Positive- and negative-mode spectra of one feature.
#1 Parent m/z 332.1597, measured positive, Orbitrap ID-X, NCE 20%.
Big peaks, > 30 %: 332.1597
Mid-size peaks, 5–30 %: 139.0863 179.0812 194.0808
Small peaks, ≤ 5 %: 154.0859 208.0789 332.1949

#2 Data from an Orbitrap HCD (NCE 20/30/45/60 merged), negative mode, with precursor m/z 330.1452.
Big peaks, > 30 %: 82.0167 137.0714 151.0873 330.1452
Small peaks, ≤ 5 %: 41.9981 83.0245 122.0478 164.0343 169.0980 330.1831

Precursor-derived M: 331.1524 from 332.1597 as [M+H]+, 331.1525 from 330.1452 as [M-H]-.
Formula	C17H21N3O4
Fragments	from the [M+H]+ precursor, 194.0808 C10H12NO3+; 179.0812 C9H11N2O2+; 154.0859 C8H12NO2+; 139.0863 C7H11N2O+
Smiles	COc1cc(NC(=O)Cn2cnc(C(C)C)cc2=O)cc(OC)c1
